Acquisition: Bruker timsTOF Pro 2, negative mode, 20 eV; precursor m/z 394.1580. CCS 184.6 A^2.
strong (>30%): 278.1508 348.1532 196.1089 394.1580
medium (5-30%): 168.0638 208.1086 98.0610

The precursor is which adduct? [M+HCOO]-. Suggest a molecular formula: C15H22F3N3O3. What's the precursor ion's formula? C16H23F3N3O5-. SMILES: Cc1noc(C)c1CCCNC(=O)N1CCC(O)(C(F)(F)F)CC1. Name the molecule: N-[3-(3,5-dimethyl-1,2-oxazol-4-yl)propyl]-4-hydroxy-4-(trifluoromethyl)piperidine-1-carboxamide.
